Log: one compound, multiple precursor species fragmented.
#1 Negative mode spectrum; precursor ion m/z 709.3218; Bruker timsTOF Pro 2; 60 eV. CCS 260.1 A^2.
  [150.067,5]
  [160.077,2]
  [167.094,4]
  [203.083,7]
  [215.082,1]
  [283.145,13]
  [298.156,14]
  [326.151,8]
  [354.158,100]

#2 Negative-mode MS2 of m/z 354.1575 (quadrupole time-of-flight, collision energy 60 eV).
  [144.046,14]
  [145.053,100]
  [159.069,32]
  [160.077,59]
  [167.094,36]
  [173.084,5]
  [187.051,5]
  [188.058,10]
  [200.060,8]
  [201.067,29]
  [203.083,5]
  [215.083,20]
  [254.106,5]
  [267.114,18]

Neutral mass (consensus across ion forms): 355.1645 from 709.3218 as [2M-H]-; 355.1648 from 354.1575 as [M-H]-
Formula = C18H21N5O3
Fragments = from the [2M-H]- precursor, 354.158 C18H20N5O3-; 326.151 C18H20N3O3-; 298.156 C17H20N3O2-; 203.083 C11H11N2O2-; 150.067 C7H8N3O-
Smiles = CC1(C)C(=O)Nc2ccc(C(=O)N3CCCCC3c3nc(=O)[nH][nH]3)cc21
